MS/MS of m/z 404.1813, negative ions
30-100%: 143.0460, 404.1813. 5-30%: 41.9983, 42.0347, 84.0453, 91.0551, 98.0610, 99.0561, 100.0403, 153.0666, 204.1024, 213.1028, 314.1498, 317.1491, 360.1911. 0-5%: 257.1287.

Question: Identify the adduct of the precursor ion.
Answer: [M-H]-
Question: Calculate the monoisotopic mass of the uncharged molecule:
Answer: 405.1900
Question: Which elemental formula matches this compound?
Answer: C20H27N3O6
Question: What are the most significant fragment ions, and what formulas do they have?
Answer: 360.1911 C19H26N3O4-; 317.1491 C17H21N2O4-; 153.0666 C7H9N2O2-; 143.0460 C5H7N2O3-; 100.0403 C4H6NO2-; 99.0561 C4H7N2O-; 91.0551 C7H7-; 41.9983 CNO-
Question: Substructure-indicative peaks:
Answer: 41.9983 = cyanate
Question: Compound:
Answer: imidapril
Question: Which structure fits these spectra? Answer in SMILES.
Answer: CCOC(=O)C(CCc1ccccc1)NC(C)C(=O)N1C(=O)N(C)CC1C(=O)O
Question: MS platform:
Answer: Orbitrap ID-X, MSn scans merged into one pseudo-MS2
Question: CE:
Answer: merged NCE 20/30/40/60
